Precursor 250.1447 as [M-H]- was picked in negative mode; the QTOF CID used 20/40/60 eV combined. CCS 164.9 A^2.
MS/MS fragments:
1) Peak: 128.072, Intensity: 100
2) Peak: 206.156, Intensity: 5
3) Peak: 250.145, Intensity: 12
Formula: C14H21NO3
Fragments: 206.156 C13H20NO-, 128.072 C6H10NO2-
Neutral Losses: CO2 (carbon dioxide) to 206.156
Smiles: O=C(O)C1CCCN(C(=O)CC2=CCCCC2)C1
